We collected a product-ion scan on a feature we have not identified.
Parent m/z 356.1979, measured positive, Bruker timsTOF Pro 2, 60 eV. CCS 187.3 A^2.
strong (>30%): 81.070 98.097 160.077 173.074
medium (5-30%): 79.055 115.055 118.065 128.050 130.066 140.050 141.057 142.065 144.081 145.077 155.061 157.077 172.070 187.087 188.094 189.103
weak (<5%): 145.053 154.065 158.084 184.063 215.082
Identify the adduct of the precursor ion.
[M+H]+
Can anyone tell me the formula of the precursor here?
C20H26N3O3+
The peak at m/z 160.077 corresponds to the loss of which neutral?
C10H16N2O2
Suggest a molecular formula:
C20H25N3O3
Moieties:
amide, methoxy, benzene ring, pyridine
Write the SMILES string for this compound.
COc1cc(CNC(=O)C(NC(C)=O)C2CCCC2)c2ccccc2n1
